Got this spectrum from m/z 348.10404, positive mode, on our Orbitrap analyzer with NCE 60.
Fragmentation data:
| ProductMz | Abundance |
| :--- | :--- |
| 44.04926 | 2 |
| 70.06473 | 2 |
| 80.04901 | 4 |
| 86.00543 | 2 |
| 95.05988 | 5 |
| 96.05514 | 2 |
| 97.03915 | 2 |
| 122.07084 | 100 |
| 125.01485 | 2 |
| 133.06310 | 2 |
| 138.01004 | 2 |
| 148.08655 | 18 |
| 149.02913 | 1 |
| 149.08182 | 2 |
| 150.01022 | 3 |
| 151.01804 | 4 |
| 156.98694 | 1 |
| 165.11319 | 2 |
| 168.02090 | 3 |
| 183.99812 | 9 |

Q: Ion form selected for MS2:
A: [M+H]+
Q: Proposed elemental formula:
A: C16H18ClN5S
Q: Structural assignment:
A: Cc1cc(Cl)ccc1NC(=S)N1CCN(c2ncccn2)CC1
